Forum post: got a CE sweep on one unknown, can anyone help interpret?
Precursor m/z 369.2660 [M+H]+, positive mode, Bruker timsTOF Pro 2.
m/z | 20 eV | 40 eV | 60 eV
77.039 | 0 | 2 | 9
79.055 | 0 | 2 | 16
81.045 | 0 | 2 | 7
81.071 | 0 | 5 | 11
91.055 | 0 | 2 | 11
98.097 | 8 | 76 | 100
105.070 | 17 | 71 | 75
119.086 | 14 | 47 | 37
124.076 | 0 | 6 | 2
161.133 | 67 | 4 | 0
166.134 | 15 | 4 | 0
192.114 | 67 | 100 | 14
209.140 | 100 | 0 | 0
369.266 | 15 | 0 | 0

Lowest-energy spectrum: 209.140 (C10H17N4O+) on top. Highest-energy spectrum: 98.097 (C6H12N+) on top.
fragments: 209.140 C10H17N4O+; 192.114 C10H14N3O+; 166.134 C9H16N3+; 161.133 C12H17+; 105.070 C8H9+; 98.097 C6H12N+; 91.055 C7H7+; 81.071 C6H9+
formula: C22H32N4O
smiles: Cc1cccc(C(NC(=O)N2CCC(Cn3cccn3)CC2)C(C)(C)C)c1
